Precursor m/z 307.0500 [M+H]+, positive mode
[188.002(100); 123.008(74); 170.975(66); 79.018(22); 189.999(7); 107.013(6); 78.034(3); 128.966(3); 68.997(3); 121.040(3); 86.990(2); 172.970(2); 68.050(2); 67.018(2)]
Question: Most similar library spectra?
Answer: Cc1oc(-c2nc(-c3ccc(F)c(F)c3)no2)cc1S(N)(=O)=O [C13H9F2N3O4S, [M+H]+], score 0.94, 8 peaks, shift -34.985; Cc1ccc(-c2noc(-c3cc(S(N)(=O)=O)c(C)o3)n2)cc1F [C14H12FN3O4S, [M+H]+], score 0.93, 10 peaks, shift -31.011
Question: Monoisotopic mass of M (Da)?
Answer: 306.0423
Question: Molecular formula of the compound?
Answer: C12H10N4O4S
Question: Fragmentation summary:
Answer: 79.018 C5H3O+; 78.034 C5H4N+
Question: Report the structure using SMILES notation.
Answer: c1(-c2ccccn2)noc(-c2cc(S(N)(=O)=O)c(C)o2)n1
Question: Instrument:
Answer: Bruker timsTOF Pro 2
Question: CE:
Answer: 40 eV
Question: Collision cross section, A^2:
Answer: 172.8
